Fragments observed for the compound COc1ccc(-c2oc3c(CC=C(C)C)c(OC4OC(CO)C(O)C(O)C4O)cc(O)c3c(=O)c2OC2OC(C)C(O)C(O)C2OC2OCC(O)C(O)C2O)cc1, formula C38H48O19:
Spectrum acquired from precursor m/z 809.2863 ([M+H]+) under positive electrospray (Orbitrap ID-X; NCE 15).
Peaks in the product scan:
73.028: 31% <C3H5O2+>; 85.028: 61% <C4H5O2+>; 97.028: 62% <C5H5O2+>; 115.039: 53% <C5H7O3+>
129.054: 53% <C6H9O3+>; 225.076: 44% <C11H13O5+>; 369.133: 78% <C21H21O6+>; 531.186: 100% <C27H31O11+>
